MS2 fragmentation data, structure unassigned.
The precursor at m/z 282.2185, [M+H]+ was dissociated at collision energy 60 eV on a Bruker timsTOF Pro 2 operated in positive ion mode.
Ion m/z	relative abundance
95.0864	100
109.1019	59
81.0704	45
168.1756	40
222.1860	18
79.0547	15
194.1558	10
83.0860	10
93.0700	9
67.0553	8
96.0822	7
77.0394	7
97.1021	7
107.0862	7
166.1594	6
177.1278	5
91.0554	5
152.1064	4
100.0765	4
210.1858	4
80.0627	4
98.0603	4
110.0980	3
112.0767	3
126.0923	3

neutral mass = 281.2103
precursor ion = C15H28N3O2+
fragments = 222.1860 C14H24NO+; 168.1756 C11H22N+; 109.1019 C8H13+; 95.0864 C7H11+; 81.0704 C6H9+
formula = C15H27N3O2
rdbe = 4
groups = amide, urea, piperidine
smiles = NC(=O)NCCC(=O)N1CCCC2(CCCCCC2)C1
